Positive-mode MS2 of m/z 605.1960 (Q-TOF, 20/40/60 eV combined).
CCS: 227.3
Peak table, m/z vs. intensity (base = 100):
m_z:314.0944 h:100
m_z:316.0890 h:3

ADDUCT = [2M+Na]+
FORMULA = C14H17N3O2S
PRECURSOR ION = C28H34N6NaO4S2+
